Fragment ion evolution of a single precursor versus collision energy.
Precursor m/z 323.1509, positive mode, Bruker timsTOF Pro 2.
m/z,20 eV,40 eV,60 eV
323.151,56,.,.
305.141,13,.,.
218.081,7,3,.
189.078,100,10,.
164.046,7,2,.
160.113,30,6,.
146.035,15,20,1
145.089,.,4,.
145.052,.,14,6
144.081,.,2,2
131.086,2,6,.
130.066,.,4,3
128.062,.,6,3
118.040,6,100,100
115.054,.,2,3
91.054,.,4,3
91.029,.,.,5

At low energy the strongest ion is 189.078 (C9H9N4O+), but at high energy 118.040 (C6H4N3+) outgrows it.
Question: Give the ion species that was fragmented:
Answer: [M+H]+
Question: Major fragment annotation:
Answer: 305.141 C18H17N4O+, 189.078 C9H9N4O+, 160.113 C11H14N+, 146.035 C7H4N3O+, 145.052 C7H5N4+, 118.040 C6H4N3+
Question: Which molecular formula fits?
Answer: C18H18N4O2
Question: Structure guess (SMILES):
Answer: n1c(C(=O)N2CCOC(c3ccccc3C)C2)ccc2nc[nH]c12
